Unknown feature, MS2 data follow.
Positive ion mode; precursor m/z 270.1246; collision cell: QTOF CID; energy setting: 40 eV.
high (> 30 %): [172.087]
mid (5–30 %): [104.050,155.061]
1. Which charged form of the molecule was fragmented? [M+H]+
2. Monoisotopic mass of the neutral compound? 269.1164
3. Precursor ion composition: C15H16N3O2+
4. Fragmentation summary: 172.087 C10H10N3+, 155.061 C10H7N2+
5. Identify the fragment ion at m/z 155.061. C10H7N2+
6. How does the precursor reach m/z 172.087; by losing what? C5H6O2
7. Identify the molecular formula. C15H15N3O2
8. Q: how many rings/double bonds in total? 10
9. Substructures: amide; benzene ring; pyrimidine
10. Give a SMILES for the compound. O=C(Nc1ccnc(-c2ccccc2)n1)C1CCOC1
11. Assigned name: N-(2-phenylpyrimidin-4-yl)oxolane-3-carboxamide
